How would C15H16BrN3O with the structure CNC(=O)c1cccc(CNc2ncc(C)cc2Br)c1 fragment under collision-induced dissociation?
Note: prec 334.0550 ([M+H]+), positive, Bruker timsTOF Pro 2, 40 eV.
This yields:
119.0498 999 C8H7O+
148.0764 713 C9H10NO+
91.0545 271 C7H7+
120.0815 163 C8H10N+
303.0128 139 C14H12BrN2O+
275.0177 132 C13H12BrN2+
198.9871 77 C7H8BrN2+
169.9608 75 C6H5BrN+
195.0919 74 C13H11N2+
168.0815 69
169.0892 68
